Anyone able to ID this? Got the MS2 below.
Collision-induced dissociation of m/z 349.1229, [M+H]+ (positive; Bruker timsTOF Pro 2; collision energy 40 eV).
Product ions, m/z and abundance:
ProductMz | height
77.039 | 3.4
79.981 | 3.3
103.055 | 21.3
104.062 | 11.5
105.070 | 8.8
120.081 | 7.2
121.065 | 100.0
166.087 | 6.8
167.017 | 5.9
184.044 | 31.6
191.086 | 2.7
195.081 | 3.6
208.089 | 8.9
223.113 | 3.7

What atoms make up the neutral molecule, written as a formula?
C17H20N2O4S
Tentative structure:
COc1ccc(CC(=O)NC(C)c2cccc(S(N)(=O)=O)c2)cc1
